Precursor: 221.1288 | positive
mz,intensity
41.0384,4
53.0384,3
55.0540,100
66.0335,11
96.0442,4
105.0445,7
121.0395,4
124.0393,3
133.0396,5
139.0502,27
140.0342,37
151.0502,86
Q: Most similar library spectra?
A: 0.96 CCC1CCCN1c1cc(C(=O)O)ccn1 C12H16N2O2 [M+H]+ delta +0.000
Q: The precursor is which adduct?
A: [M+H]+
Q: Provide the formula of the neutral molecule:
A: C12H16N2O2
Q: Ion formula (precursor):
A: C12H17N2O2+
Q: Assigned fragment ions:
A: 151.0502 C7H7N2O2+, 139.0502 C6H7N2O2+, 133.0396 C7H5N2O+, 105.0445 C6H5N2+, 55.0540 C4H7+
Q: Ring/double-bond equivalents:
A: 6
Q: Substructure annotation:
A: carboxylic acid; pyridine; piperidine
Q: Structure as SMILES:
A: CC1CCCCN1c1cc(C(=O)O)ccn1
Q: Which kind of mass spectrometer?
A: Orbitrap ID-X
Q: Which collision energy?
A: NCE 60%
